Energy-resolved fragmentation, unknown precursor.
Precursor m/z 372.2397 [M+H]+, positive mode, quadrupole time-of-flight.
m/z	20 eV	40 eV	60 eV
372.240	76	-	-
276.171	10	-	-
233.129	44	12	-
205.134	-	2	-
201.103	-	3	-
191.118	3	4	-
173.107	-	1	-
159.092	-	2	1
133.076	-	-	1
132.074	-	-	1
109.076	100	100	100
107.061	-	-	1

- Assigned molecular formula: C20H29N5O2
- Output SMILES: COCCn1nccc1C12CCC(C1)C2C(=O)N(C)Cc1cnn(C)c1C
